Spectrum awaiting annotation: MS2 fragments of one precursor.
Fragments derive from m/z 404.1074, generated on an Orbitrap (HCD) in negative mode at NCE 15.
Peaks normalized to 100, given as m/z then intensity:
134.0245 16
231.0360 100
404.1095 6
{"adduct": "[M-H]-", "neutral_mass": "405.1147", "formula": "C22H19N3O3S", "groups": "amide; benzene ring; thiophene", "smiles": "c1(-c2ccccc2C)nnc(COc2ccc(NC(=O)Cc3cccs3)cc2)o1", "name": "N-(4-{[5-(2-METHYLPHENYL)-1,3,4-OXADIAZOL-2-YL]METHOXY}PHENYL)-2-(THIOPHEN-2-YL)ACETAMIDE"}
